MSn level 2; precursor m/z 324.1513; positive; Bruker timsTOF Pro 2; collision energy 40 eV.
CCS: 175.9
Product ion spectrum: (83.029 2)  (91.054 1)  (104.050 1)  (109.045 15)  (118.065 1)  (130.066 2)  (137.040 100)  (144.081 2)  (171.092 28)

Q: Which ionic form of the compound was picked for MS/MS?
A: [M+H]+
Q: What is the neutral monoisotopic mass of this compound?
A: 323.1434
Q: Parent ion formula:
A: C19H19FN3O+
Q: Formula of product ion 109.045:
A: C7H6F+
Q: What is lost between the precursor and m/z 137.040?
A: C11H13N3
Q: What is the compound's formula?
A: C19H18FN3O
Q: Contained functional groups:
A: amide; benzene ring; pyrazole; aryl fluoride
Q: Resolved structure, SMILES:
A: Cc1cccc(C(=O)NCCc2ccn(-c3ccccc3)n2)c1F
